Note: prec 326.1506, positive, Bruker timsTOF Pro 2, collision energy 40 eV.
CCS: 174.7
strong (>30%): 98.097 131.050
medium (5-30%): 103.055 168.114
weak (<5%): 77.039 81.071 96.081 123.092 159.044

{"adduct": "[M+H]+", "formula": "C18H19N3O3", "precursor_ion": "C18H20N3O3+", "fragments": "131.050 C9H7O+; 103.055 C8H7+; 98.097 C6H12N+", "groups": "amide, benzene ring, furan", "smiles": "O=C(Cc1coc2ccccc12)N1CCCCCC1c1ncon1", "name": "2-(1-benzofuran-3-yl)-1-[2-(1,2,4-oxadiazol-3-yl)azepan-1-yl]ethan-1-one"}
